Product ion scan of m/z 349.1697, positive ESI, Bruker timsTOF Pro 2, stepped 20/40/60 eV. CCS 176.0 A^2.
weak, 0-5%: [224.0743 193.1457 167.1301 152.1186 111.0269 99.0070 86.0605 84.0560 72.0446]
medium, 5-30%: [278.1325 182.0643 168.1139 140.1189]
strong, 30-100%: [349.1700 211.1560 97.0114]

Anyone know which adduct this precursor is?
[M+H]+
Neutral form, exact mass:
348.1620
Annotated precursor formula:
C17H25N4O2S+
Molecular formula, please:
C17H24N4O2S
Ring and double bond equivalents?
8
Candidate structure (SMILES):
CC(C)(C)c1n[nH]c(C2CN(C(=O)CCc3cccs3)CCO2)n1
